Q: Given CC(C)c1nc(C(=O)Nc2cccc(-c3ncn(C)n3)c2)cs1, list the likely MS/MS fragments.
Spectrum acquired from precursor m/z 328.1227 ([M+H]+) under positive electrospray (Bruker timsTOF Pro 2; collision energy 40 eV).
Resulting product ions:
mz,intensity,formula
83.990,9,C3H2NS+
126.038,10,C6H8NS+
154.033,100,C7H8NOS+
156.028,5,
158.072,3,C9H8N3+
310.112,4,C16H16N5S+
